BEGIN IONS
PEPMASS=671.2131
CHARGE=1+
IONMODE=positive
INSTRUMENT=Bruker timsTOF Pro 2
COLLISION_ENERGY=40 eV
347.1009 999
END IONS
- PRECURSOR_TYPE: [2M+Na]+
- What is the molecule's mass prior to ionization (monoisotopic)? 324.1110
- Elemental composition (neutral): C18H16N2O4
- Identify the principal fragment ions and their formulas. 347.1009 C18H16N2NaO4+
